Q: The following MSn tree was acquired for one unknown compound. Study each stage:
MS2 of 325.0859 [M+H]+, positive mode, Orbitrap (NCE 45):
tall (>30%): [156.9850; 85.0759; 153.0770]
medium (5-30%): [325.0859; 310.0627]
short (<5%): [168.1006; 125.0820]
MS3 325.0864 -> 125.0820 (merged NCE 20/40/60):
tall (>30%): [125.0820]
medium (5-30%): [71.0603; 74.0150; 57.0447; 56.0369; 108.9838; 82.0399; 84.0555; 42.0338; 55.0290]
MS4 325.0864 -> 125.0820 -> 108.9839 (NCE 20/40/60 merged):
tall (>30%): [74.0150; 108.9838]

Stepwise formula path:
C14H15ClFN4O2+ -(C9H6ClFO2)-> C5H9N4+
1. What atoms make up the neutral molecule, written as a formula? C14H14ClFN4O2
2. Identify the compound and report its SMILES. COc1ncc(NC(=O)c2ccc(F)cc2Cl)c(N(C)C)n1
